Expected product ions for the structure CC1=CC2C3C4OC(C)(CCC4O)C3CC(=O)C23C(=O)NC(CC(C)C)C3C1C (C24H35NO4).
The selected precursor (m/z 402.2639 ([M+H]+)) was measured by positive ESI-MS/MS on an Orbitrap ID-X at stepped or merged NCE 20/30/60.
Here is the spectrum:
1) 384.254/100
2) 402.263/50
3) 366.243/20
4) 96.044/20
5) 166.086/20
6) 300.196/15
7) 138.091/11
8) 270.185/9
9) 348.232/8
10) 324.233/8
11) 105.070/8
12) 145.101/8
13) 86.096/8
